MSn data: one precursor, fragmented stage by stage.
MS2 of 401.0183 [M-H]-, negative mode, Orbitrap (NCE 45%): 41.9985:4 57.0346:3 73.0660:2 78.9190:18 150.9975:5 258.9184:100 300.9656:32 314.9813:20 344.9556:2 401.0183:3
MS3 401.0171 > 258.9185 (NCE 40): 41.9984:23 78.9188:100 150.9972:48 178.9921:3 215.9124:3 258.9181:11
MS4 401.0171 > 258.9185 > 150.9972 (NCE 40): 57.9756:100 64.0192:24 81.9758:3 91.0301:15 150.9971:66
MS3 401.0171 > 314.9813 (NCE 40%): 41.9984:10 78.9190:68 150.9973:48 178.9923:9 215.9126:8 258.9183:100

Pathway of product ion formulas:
C15H18BrN2O4S- -(C8H14O2)-> C7H4BrN2O2S- -(CHBrO)-> C6H3N2OS-
What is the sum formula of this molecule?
C15H19BrN2O4S
Top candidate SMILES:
Cc1c(Br)sc2[nH]c(=O)n(C(C)(C)C(=O)OC(C)(C)C)c(=O)c12
